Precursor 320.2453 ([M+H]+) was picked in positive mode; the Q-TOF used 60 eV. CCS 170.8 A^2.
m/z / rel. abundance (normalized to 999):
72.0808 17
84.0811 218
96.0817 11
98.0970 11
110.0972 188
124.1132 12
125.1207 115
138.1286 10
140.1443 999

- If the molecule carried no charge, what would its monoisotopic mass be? 319.2372
- Precursor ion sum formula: C17H30N5O+
- Annotate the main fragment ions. 140.1443 C9H18N+, 125.1207 C8H15N+, 110.0972 C7H12N+, 84.0811 C5H10N+
- Any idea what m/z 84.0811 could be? C5H10N+
- Neutral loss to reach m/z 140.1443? C8H12N4O
- Indicative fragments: 84.0811 = tetrahydropyridinium (piperidine type)
- Deduce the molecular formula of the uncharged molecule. C17H29N5O
- Functional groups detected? amide, tertiary amine, piperidine
- SMILES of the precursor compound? N1(C(C(=O)NCCn2cnnc2C2CC2)C(C)C)CCCCC1
- Name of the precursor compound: N-[2-(3-cyclopropyl-4H-1,2,4-triazol-4-yl)ethyl]-3-methyl-2-(piperidin-1-yl)butanamide
